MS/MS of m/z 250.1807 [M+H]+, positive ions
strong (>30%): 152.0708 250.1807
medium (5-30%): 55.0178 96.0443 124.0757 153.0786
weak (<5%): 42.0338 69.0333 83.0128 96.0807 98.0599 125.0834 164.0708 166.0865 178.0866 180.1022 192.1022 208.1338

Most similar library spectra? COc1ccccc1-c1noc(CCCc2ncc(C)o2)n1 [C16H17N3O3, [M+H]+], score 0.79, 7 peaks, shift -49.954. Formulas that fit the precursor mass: C8H23N7S (-0.6 ppm), C15H23NO2 (+2.2 ppm), C12H24FNO3 (-2.4 ppm). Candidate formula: C15H23NO2. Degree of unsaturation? 5. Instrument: Orbitrap ID-X. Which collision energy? merged NCE 20/45/60.
